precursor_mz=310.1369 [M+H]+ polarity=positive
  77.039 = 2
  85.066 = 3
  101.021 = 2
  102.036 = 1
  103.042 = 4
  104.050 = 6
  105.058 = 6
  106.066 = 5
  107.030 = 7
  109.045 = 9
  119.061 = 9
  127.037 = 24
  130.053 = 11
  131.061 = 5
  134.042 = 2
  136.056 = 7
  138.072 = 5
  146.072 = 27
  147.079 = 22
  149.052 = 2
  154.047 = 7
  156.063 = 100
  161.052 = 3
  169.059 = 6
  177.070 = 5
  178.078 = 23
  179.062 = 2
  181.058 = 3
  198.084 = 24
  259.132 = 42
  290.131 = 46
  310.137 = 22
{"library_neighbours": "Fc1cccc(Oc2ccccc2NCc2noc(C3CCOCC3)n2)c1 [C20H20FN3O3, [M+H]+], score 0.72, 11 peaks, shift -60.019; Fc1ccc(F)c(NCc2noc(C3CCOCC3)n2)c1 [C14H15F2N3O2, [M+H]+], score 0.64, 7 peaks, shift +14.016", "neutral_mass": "309.1289", "formula": "C15H17F2N3O2", "fragments": "290.131 C15H17FN3O2+; 259.132 C14H17N3O2+; 198.084 C9H10F2N3+; 156.063 C8H8F2N+; 127.037 C7H5F2+", "smiles": "FC(F)c1cccc(NCc2noc(C3CCOCC3)n2)c1", "instrument": "Bruker timsTOF Pro 2", "collision_energy": "20/40/60 eV combined", "ccs": "175.0"}
